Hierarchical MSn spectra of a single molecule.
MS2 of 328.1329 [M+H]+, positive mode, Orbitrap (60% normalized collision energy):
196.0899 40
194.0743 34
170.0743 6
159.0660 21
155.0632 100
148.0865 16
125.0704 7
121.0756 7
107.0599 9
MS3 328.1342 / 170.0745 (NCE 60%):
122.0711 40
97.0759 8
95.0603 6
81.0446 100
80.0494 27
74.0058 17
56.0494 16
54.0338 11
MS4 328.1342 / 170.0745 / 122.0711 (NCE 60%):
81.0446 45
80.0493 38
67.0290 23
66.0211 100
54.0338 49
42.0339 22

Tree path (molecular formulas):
C15H18N7S+, minus C8H6N4 gives C7H12N3S+, minus CH4S gives C6H8N3+
{"formula": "C15H17N7S", "smiles": "N#Cc1nccnc1N1CC(N(C)c2cc(C)nc(SC)n2)C1"}
